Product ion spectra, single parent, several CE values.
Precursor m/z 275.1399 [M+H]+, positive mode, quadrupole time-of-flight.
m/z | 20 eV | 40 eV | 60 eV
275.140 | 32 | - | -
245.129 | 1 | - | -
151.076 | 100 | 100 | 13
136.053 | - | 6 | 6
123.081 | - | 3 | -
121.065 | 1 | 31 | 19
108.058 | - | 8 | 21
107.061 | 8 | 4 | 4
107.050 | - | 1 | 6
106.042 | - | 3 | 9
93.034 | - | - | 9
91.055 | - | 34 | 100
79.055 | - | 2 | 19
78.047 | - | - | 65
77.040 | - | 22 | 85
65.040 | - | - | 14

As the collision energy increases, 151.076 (C9H11O2+) gives way to 91.055 (C7H7+) as the dominant ion.
For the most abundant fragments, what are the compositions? 151.076 C9H11O2+; 121.065 C8H9O+; 108.058 C7H8O+; 91.055 C7H7+; 79.055 C6H7+; 78.047 C6H6+; 77.040 C6H5+
Formula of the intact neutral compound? C15H18N2O3
SMILES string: COc1cc(CNc2ccc(CO)cn2)cc(OC)c1
Title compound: (6-{[(3,5-dimethoxyphenyl)methyl]amino}pyridin-3-yl)methanol
